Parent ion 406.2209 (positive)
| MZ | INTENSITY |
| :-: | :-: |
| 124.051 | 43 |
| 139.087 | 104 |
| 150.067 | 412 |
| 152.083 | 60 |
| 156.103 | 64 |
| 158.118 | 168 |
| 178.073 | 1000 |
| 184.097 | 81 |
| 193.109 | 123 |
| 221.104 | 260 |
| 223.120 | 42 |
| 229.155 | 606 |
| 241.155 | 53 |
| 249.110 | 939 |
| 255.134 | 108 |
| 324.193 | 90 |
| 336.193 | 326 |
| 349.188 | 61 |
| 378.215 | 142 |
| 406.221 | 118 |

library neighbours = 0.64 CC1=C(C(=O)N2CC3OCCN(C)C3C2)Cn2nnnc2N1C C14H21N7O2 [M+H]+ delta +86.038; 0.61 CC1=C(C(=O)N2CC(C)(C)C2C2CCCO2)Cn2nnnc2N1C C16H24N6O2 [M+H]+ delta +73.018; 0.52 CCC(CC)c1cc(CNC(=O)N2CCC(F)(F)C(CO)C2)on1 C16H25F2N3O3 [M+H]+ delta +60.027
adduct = [M+H]+
candidate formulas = C12H33Cl2N9O2 (+0.5 ppm), C18H27N7O4 (+2.9 ppm), C18H28ClN9 (-4.9 ppm), C26H28FNO2 (+7.9 ppm), C20H28FN5O3 (-9.9 ppm); 68 CHNOPSFCl formulas within 10 ppm
formula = C18H27N7O4
smiles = n1nc2n(n1)CC(C(=O)N(C)CC(=O)N1CCC(C(=O)OCC)CC1)=C(C)N2C
instrument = Bruker timsTOF Pro 2
collision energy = 20 eV
ccs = 186.6
